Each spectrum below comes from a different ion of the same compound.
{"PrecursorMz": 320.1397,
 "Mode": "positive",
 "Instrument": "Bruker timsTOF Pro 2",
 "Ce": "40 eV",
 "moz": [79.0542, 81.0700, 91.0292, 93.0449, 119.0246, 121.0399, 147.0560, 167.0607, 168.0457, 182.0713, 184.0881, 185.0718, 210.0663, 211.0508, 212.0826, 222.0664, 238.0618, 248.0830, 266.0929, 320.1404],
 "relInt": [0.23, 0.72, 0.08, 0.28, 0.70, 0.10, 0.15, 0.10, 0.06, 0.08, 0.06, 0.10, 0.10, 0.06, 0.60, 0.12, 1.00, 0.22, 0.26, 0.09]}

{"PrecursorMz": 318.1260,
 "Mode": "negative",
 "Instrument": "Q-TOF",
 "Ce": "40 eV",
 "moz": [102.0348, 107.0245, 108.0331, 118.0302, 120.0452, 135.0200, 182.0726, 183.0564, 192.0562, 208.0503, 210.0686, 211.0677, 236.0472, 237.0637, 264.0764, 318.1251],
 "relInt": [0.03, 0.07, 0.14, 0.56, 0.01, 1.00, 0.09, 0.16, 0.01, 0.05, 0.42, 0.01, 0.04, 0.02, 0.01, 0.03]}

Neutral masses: 319.1324 from 320.1397 as [M+H]+; 319.1333 from 318.1260 as [M-H]-.
FORMULA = C19H17N3O2
FRAGMENTS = from the [M+H]+ precursor, 238.0618 C13H8N3O2+; 212.0826 C12H10N3O+; 119.0246 C6H3N2O+; 93.0449 C5H5N2+; 81.0700 C6H9+
SMILES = N#Cc1ccccc1Oc1ccc(NC(=O)C2CC=CCC2)cn1
